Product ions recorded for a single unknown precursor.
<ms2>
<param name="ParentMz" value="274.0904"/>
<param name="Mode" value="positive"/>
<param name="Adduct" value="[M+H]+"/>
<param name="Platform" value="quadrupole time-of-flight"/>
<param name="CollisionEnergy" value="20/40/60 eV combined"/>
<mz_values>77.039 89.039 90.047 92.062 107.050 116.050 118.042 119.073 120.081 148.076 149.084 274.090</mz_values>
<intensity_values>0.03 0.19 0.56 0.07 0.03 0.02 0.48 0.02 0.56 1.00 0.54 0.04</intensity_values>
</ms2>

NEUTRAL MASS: 273.0823
DIAGNOSTIC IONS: 77.039 = phenyl
FORMULA: C15H15NO2S
GROUPS: amide; phenol; thioether; benzene ring
SMILES: c1cccc(SCc2ccc(C(=O)NC)cc2)c1O
